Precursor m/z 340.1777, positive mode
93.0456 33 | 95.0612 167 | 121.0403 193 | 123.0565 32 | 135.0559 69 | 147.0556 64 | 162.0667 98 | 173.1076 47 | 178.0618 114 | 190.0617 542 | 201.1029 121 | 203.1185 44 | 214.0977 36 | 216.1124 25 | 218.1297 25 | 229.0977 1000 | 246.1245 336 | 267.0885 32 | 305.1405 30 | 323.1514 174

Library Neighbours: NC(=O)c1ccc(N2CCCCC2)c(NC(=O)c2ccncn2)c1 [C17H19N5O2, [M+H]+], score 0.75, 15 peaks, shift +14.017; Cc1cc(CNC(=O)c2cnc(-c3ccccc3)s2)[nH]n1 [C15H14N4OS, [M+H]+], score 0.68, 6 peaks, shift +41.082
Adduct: [M+H]+
Neutral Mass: 339.1695
Formula: C18H21N5O2
Fragments: 323.1514 C18H19N4O2+; 246.1245 C13H16N3O2+; 229.0977 C13H13N2O2+; 190.0617 C9H8N3O2+; 121.0403 C6H5N2O+
Groups: amide, aniline nitrogen, benzene ring, piperidine
Smiles: Cc1ccc(C(=O)Nc2cc(C(N)=O)ccc2N2CCCCC2)nn1
Instrument: Bruker timsTOF Pro 2
Collision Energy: 40 eV
Ccs: 186.2
